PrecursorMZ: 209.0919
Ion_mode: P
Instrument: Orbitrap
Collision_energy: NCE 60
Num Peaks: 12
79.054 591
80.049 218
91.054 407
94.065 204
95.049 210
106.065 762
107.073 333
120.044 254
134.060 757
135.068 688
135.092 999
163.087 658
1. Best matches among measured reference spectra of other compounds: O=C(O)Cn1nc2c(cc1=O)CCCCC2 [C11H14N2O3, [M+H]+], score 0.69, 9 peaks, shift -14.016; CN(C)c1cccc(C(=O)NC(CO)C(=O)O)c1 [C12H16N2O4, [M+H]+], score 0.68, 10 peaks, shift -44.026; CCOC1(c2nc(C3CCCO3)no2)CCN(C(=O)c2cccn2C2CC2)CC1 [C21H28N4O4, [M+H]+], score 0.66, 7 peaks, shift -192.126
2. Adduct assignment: [M+H]+
3. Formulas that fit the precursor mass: C8H14F2N2S (+0.2 ppm), C10H12N2O3 (-0.8 ppm), C5H13ClN6O (+3.3 ppm)
4. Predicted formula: C10H12N2O3
5. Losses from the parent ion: CH2O2 (formic acid (or H2O + CO)) to 163.087
6. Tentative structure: O=C(O)Cn1ncc2c(c1=O)CCCC2
